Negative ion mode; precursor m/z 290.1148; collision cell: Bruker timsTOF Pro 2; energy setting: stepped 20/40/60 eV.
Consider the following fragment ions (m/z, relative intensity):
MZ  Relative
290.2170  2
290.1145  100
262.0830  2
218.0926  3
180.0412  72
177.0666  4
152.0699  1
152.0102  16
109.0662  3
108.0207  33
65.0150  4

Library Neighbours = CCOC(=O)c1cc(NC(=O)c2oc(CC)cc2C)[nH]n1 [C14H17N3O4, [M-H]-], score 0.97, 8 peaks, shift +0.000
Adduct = [M-H]-
Formula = C14H17N3O4
Smiles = CCOC(=O)c1cc(NC(=O)c2cc(C)c(CC)o2)[nH]n1
Name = ethyl 5-(5-ethyl-4-methylfuran-2-amido)-1H-pyrazole-3-carboxylate
